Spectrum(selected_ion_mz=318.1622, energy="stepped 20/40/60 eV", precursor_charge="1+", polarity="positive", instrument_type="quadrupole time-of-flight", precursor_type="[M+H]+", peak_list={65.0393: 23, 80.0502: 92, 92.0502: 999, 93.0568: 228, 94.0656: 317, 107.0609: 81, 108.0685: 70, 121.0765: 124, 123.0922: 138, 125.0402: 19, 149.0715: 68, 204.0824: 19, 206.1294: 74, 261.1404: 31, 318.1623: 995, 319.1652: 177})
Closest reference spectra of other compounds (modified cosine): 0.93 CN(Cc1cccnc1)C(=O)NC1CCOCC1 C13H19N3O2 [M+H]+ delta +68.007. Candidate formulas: C19H24ClNO (+0.9 ppm), C17H20FN3O2 (+3.1 ppm), C12H21ClFN7 (+5.8 ppm), C12H20F5N3O (+7.2 ppm), C15H28NO2PS (-9.2 ppm); 32 CHNOPSFCl formulas within 10 ppm. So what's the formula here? C17H20FN3O2. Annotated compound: 3-[1-(4-fluorophenoxy)propan-2-yl]-1-methyl-1-[(pyridin-3-yl)methyl]urea. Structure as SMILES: c1ncccc1CN(C)C(=O)NC(C)COc1ccc(F)cc1.
